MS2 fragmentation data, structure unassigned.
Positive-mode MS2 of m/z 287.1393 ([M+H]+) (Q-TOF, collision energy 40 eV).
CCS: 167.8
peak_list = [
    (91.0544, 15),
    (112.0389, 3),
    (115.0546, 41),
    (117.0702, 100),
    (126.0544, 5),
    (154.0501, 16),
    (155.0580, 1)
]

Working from [M+H]+: M = 287.1393 - 1.0073 = 286.1320 Da.
Got 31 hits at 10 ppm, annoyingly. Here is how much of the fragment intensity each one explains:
C16H18N2O3 +1.0 ppm, 100%
C9H18N8OS -1.4 ppm, 100%
C14H20F2N2S +1.7 ppm, 96%
C10H19N6O2P +4.6 ppm, 100%
C9H15FN8O2 +6.4 ppm, 100%
Tie-break: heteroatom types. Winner C16H18N2O3 (+1.0 ppm, RDBE 9); runner-up C9H18N8OS needs more element kinds.
So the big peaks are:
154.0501 C7H8NO3+, loss of C9H11N
126.0544 C6H8NO2+, loss of C10H11NO
117.0702 C9H9+, loss of C7H10N2O3
115.0546 C9H7+, loss of C7H12N2O3
91.0544 C7H7+, loss of C9H12N2O3; benzyl/tropylium
Which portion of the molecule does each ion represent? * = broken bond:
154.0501 *C(=O)CCN1C(=O)CCC1=O
126.0544 *CCN1C(=O)CCC1=O
117.0702 *CC=Cc1ccccc1
115.0546 *CC=Cc1ccccc1
The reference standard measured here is 3-(2,5-dioxopyrrolidin-1-yl)-N-(3-phenylprop-2-en-1-yl)propanamide, C16H18N2O3, O=C(CCN1C(=O)CCC1=O)NCC=Cc1ccccc1.
